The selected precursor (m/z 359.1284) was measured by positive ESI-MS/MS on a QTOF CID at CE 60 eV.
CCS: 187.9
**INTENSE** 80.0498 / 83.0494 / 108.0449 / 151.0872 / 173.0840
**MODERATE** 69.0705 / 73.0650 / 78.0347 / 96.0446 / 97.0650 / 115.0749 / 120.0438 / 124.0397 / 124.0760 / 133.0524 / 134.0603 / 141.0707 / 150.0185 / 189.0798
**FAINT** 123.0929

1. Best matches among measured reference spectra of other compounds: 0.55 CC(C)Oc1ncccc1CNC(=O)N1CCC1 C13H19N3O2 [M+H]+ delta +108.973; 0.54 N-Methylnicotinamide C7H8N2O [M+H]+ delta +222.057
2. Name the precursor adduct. [M+H]+
3. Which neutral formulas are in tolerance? C12H20F6O5 (-1.0 ppm), C15H22N2O6S (+3.5 ppm), C13H16F6N4O (-4.8 ppm), C12H26N2O6S2 (-5.9 ppm), C12H21ClF6N2O (-9.9 ppm); 96 CHNOPSFCl formulas within 10 ppm
4. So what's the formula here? C15H22N2O6S
5. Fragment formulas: 173.0840 C11H11NO+; 124.0760 C7H10NO+; 124.0397 C6H6NO2+; 108.0449 C6H6NO+; 96.0446 C5H6NO+; 83.0494 C5H7O+; 80.0498 C5H6N+; 73.0650 C4H9O+
6. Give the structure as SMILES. CN(C)S(=O)(=O)c1ccc(O)c(NC(=O)CC(C)(C)CC(=O)O)c1
7. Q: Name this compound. 4-{[5-(dimethylsulfamoyl)-2-hydroxyphenyl]carbamoyl}-3,3-dimethylbutanoic acid
